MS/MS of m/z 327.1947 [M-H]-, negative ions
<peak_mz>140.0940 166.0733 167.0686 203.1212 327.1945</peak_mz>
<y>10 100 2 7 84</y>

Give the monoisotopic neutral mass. 328.2012
Possible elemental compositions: C9H26ClFN10 (+1.6 ppm), C17H24N6O (+2.5 ppm), C16H28N2O5 (+6.6 ppm); 25 CHNOPSFCl formulas within 10 ppm
Top-ranked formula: C17H24N6O
Deduce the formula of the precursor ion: C17H23N6O-
How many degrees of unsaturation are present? 9
Please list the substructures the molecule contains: urea; benzene ring
Proposed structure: CCC1Cc2ccccc2CN1C(=O)NCc1nnc(N(C)C)[nH]1
Which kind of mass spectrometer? Bruker timsTOF Pro 2
CE: 20 eV
Collision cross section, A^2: 191.1
